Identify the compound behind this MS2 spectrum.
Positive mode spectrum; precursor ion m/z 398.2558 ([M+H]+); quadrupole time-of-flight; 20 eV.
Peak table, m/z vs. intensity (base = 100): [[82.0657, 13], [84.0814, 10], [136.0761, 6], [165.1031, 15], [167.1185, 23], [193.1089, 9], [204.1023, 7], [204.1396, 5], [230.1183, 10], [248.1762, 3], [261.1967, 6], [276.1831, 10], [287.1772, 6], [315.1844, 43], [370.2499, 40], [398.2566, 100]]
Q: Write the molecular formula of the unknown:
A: C22H31N5O2
Q: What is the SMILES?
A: Cc1ccc(OC2CCN(C(=O)c3nnn(C4CCNCC4)c3C)CC2)cc1C
